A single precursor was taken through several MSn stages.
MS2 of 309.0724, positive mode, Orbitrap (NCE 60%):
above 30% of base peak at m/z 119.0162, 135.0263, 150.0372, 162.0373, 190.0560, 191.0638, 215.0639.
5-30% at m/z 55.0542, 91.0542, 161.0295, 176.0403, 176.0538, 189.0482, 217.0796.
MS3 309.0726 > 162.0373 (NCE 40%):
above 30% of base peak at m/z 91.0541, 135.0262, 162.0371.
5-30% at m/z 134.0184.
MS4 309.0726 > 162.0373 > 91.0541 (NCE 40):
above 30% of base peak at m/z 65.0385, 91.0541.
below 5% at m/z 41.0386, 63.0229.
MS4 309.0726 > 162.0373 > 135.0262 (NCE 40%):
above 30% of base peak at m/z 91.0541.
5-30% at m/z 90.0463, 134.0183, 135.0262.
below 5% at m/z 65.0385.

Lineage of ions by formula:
C14H17N2O2S2+ -(C5H9NO2S)-> C9H8NS+ -(CHN)-> C8H7S+
What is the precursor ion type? [M+H]+
Give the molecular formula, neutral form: C14H16N2O2S2
What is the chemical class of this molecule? Organonitrogen compounds / Amines
Proposed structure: CN(c1nc(-c2ccccc2)cs1)C1CCS(=O)(=O)C1
Identify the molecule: 3-[methyl(4-phenyl(1,3-thiazol-2-yl))amino]thiolane-1,1-dione
